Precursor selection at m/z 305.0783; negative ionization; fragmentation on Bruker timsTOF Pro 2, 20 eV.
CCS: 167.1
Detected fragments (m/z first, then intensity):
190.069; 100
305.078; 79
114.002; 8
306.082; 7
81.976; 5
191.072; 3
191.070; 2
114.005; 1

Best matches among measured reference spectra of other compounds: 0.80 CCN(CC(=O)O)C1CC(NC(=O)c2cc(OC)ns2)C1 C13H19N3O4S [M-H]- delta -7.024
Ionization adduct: [M-H]-
Q: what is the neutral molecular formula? C12H16F2N2O3S
Determine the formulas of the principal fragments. 190.069 C8H10F2NO2-; 114.002 C4H4NOS-; 81.976 C3NS-
Can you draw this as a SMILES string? COc1cc(C(=O)NCC2(O)CCC(F)(F)CC2)sn1
Name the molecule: N-[(4,4-difluoro-1-hydroxycyclohexyl)methyl]-3-methoxy-1,2-thiazole-5-carboxamide
